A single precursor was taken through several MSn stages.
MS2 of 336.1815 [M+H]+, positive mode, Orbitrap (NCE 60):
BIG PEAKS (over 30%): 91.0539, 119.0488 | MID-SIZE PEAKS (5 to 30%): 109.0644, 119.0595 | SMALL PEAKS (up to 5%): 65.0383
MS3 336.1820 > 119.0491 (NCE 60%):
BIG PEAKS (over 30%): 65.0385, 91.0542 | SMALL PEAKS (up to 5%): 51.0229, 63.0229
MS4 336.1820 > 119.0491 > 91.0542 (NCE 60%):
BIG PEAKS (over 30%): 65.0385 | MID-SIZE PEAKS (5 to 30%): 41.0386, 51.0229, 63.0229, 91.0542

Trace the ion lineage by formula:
C19H22N5O+ -(C11H15N5)-> C8H7O+ -(CO)-> C7H7+
{"formula": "C19H21N5O", "smiles": "Cc1ccc(C(=O)N2CCC(Nc3ncnn4cccc34)CC2)cc1"}
